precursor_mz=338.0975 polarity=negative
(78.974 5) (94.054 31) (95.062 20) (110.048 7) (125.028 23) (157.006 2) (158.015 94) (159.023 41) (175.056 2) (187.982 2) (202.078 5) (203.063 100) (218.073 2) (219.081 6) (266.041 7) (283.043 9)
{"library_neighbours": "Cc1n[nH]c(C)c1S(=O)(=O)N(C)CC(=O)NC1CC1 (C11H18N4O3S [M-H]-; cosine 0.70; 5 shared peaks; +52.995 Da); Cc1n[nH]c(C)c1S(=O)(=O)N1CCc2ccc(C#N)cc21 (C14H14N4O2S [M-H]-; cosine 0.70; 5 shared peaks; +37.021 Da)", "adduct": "[M-H]-", "neutral_mass": "339.1053", "formula": "C15H18FN3O3S", "fragments": "159.023 C5H7N2O2S-, 95.062 C5H7N2-, 94.054 C5H6N2-", "rdbe": "8", "smiles": "S(=O)(=O)(Nc1cc(F)ccc1OCC1CC1)c1c(C)n[nH]c1C", "instrument": "Bruker timsTOF Pro 2", "collision_energy": "40 eV", "ccs": "174.4"}
